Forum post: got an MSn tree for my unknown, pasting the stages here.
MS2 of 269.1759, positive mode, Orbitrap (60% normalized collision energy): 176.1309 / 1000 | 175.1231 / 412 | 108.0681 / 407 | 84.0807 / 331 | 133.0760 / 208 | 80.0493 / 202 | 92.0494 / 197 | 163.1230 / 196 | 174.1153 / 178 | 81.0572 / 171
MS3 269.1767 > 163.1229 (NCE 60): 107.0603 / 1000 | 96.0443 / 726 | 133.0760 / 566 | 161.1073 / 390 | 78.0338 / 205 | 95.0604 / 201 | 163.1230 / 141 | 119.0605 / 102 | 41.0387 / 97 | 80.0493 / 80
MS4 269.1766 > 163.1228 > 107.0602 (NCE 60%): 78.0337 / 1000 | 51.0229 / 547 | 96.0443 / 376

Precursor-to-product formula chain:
C16H21N4+ -(C6H6N2)-> C10H15N2+ -(C4H8)-> C6H7N2+
Q: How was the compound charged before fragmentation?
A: [M+H]+
Q: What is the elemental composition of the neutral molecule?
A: C16H20N4
Q: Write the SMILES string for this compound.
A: c1ccc(NCc2ccnc(N3CCCCC3)c2)nc1
